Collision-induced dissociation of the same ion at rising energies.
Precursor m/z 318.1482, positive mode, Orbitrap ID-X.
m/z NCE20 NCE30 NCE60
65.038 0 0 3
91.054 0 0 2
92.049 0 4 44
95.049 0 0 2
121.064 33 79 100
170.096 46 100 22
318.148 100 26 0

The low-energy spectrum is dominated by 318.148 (C21H20NO2+), the high-energy spectrum by 121.064 (C8H9O+).
- By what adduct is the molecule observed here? [M+H]+
- Fragmentation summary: 170.096 C12H12N+, 121.064 C8H9O+, 92.049 C6H6N+
- Which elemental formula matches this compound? C21H19NO2
- Which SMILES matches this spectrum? COc1ccc(CC(=O)N(c2ccccc2)c2ccccc2)cc1
- Exam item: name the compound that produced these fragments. 2-(4-methoxyphenyl)-N,N-diphenylacetamide
